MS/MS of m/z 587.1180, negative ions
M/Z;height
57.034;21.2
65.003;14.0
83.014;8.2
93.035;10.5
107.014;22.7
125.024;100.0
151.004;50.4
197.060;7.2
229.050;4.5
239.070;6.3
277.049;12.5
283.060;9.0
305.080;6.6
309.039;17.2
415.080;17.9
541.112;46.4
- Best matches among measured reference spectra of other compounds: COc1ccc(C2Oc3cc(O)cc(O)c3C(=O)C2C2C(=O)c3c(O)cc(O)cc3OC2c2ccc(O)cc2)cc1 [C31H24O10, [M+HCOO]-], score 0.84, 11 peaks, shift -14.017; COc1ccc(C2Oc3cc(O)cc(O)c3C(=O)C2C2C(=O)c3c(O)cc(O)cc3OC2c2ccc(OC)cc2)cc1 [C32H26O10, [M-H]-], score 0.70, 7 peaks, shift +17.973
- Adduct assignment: [M+HCOO]-
- Which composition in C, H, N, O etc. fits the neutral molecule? C30H22O10
- Class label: Flavonoids / Biflavonoids and polyflavonoids
- Anyone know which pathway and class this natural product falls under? Shikimates and Phenylpropanoids > Flavonoids
- Structural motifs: ketone; phenol; benzene ring
- What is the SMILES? O=C1c2c(O)cc(O)cc2OC(c2ccc(O)cc2)C1C1C(=O)c2c(O)cc(O)cc2OC1c1ccc(O)cc1
- Chemical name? Chamaejasmine
- Where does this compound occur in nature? Stellera chamaejasme, Wikstroemia sikokiana, Diphysa robinioides, Diphysa americana and 4 more
- Instrument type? Orbitrap ID-X, MSn scans merged into one pseudo-MS2
- Collision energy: NCE 15/20/40/60 merged
